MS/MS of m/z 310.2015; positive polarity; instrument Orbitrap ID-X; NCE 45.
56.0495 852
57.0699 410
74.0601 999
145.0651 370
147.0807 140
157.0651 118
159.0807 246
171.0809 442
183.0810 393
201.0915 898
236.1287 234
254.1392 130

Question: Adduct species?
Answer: [M+H]+
Question: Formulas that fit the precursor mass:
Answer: C17H27NO4 (+0.7 ppm), C15H29F2NOS (+1.4 ppm), C14H28FNO5 (-3.0 ppm), C18H23N5 (-3.6 ppm); 7 CHNOPSFCl formulas within 5 ppm
Question: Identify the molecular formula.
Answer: C17H27NO4
Question: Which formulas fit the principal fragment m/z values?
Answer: 201.0915 C13H13O2+, 171.0809 C12H11O+, 74.0601 C3H8NO+, 57.0699 C4H9+, 56.0495 C3H6N+
Question: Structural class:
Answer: Tetralins
Question: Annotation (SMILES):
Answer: C1c2cccc(OCC(O)CNC(C)(C)C)c2CC(O)C1O
Question: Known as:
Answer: nadolol
